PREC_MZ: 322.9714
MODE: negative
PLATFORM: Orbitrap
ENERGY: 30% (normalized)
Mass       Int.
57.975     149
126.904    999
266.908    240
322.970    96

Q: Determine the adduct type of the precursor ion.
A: [M-H]-
Q: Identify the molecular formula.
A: C9H13IN2OS
Q: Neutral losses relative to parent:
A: C4H8 (butene) to 266.908
Q: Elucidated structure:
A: CCCCSc1nc(=O)c(I)c(C)[nH]1
